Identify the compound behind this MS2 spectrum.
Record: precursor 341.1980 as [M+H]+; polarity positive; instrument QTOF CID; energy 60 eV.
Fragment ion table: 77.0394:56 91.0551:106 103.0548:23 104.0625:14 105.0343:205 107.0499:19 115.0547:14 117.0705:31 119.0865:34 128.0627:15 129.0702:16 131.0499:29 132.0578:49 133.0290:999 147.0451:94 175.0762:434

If [M+H]+ is correct, the neutral compound is 341.1980 - 1.0073 = 340.1907 Da.
37 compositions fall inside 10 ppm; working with C19H24N4O2 (+2.3 ppm; RDBE 10).
Major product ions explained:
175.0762 C11H11O2+, loss of C8H14N4
147.0451 C9H7O2+, loss of C10H18N4
133.0290 C8H5O2+, loss of C11H20N4
132.0578 C7H6N3+, loss of C12H19NO2
119.0865 C9H11+, loss of C10H14N4O2
117.0705 C9H9+, loss of C10H16N4O2
105.0343 C7H5O+, loss of C12H20N4O; benzoyl
91.0551 C7H7+, loss of C12H18N4O2
77.0394 C6H5+, loss of C13H20N4O2; phenyl
Fragment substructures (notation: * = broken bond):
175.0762 *C(=O)c1cccc2c1OCC2(C)C
Answer: C19H24N4O2, C1(Cn2cncn2)CCCN(C(=O)c2cccc3c2OCC3(C)C)C1
